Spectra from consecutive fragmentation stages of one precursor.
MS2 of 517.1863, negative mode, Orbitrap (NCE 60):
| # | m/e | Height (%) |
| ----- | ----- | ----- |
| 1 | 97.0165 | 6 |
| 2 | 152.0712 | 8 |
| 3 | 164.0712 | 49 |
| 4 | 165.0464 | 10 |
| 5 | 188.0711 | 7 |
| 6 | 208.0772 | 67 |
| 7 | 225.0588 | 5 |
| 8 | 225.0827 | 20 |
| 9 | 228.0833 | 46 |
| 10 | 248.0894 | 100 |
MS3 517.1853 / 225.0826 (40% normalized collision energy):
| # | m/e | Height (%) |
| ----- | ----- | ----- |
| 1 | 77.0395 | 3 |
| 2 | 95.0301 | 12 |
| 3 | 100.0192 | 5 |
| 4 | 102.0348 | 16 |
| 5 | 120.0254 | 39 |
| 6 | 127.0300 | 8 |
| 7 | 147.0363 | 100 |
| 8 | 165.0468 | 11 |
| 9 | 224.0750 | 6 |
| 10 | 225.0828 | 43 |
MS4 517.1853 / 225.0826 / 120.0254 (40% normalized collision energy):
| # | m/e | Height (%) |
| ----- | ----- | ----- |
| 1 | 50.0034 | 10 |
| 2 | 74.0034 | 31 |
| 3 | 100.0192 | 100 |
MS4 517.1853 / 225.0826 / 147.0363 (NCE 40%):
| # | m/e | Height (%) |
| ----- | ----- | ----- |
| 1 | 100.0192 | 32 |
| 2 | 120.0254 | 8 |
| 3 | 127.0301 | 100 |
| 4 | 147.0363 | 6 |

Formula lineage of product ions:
C26H25F4N4O3-, minus C12H15F3N2O3 gives C14H10FN2-, minus C7H7N gives C7H3FN-
C26H25F4N4O3-, minus C12H15F3N2O3 gives C14H10FN2-, minus C6H6 gives C8H4FN2-
Which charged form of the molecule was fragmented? [M-H]-. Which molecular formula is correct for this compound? C26H26F4N4O3. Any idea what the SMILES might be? NC(=O)C(CC1CC1)C(CCC(F)(F)F)C(=O)NC1N=C(c2ccccc2)c2cccc(F)c2NC1=O.
